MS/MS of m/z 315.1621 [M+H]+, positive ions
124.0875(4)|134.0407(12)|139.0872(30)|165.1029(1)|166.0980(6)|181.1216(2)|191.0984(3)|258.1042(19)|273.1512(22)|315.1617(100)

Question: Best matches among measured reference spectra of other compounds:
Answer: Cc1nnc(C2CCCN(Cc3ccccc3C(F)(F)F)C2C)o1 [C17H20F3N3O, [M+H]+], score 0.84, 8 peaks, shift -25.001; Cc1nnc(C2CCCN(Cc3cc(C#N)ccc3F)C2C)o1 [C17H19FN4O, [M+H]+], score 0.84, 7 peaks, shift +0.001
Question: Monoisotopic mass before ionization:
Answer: 314.1543
Question: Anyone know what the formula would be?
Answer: C17H19FN4O
Question: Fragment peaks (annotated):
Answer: 273.1512 C15H18FN4+; 258.1042 C14H13FN3O+; 139.0872 C7H11N2O+
Question: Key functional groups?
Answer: tertiary amine; nitrile; benzene ring; piperidine; aryl fluoride
Question: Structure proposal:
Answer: Cc1nnc(C2CCCN(Cc3ccc(F)c(C#N)c3)C2C)o1
Question: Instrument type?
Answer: Bruker timsTOF Pro 2
Question: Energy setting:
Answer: 20 eV
Question: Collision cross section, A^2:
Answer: 180.7
